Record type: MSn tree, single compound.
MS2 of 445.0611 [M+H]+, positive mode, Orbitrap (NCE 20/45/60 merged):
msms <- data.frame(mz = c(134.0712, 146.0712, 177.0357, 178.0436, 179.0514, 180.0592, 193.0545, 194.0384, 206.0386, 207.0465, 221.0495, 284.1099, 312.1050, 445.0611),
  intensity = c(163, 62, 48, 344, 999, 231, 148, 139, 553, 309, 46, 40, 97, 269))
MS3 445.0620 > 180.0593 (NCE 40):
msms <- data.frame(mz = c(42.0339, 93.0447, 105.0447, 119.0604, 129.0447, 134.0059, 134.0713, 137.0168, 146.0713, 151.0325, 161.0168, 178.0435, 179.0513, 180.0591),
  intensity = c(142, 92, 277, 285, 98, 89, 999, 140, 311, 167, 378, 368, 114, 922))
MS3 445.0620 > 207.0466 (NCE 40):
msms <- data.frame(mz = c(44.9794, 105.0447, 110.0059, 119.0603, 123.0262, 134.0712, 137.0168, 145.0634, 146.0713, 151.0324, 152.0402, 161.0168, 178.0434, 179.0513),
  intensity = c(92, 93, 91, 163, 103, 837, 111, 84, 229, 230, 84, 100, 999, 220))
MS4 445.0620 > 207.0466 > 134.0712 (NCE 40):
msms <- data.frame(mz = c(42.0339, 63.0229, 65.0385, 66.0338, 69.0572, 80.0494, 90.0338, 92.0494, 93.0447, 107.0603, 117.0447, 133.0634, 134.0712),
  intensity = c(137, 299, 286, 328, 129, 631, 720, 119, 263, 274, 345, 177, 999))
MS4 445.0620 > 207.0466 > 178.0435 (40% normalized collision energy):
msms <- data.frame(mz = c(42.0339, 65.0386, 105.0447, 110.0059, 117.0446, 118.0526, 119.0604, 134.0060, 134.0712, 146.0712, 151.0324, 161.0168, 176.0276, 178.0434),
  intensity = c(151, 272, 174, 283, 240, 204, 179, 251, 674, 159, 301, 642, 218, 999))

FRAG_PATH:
C17H16F3N4O3S2+ -(C9H6F3NO3S)-> C8H10N3S+
{"formula": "C17H15F3N4O3S2", "smiles": "c1(C(=O)NCc2ccc(S(=O)(=O)C(F)(F)F)cc2)sc2nnc(C)c(C)c2c1N"}
